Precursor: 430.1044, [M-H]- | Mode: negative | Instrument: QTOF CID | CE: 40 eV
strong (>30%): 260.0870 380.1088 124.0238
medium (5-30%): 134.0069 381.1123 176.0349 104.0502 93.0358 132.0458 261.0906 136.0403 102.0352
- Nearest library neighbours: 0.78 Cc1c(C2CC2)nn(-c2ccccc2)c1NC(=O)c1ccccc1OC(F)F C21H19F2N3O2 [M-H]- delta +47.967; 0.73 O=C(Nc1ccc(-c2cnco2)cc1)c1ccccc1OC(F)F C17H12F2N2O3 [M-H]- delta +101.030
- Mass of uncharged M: 431.1115
- Formulas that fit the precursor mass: C21H19F2N3O3S (+0.4 ppm), C15H21F4N3O5S (-4.9 ppm), C14H24F2N3O6PS (+5.9 ppm), C21H20Cl2FN5 (+8.6 ppm), C18H17N5O8 (+9.2 ppm); 239 CHNOPSFCl formulas within 10 ppm
- Molecular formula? C21H19F2N3O3S
- Proposed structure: O=C(NCC(=O)N1CCCC1c1nc2ccccc2s1)c1ccccc1OC(F)F
- Name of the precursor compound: N-{2-[2-(1,3-benzothiazol-2-yl)pyrrolidin-1-yl]-2-oxoethyl}-2-(difluoromethoxy)benzamide
